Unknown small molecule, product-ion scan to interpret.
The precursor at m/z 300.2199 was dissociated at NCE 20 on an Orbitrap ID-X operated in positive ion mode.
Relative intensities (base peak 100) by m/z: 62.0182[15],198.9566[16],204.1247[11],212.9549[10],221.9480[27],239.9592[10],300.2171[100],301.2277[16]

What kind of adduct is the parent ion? [M]+
Based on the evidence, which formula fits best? C19H28N2O
SMILES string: O=C(CCC1CCCCC1)Nc1cccc(N2CCCC2)c1
